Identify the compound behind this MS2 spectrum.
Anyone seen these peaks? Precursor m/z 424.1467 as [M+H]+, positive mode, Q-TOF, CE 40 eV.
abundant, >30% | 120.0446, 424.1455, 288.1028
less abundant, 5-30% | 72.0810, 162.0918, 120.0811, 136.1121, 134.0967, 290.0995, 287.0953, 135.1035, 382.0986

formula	C20H26ClN3O3S
smiles	c1(Cl)ccc(NC(=O)C(c2ccncc2)C(C)C)cc1S(=O)(=O)N(CC)CC
